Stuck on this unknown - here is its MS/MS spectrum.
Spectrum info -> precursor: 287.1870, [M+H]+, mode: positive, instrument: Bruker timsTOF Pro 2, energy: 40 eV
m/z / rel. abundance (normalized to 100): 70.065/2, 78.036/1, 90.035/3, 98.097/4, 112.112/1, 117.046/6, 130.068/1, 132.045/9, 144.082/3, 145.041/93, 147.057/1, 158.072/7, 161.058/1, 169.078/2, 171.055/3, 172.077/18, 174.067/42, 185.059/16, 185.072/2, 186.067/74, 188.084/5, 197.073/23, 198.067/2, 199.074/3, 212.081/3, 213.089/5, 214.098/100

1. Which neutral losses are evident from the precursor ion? C4H11N (diethylamine) to 214.098
2. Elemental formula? C16H22N4O
3. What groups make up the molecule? tertiary amine; aniline nitrogen; benzene ring; pyrrolidine; pyrimidine
4. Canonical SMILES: c12ccccc1c(=O)[nH]c(N1CCC(N(CC)CC)C1)n2
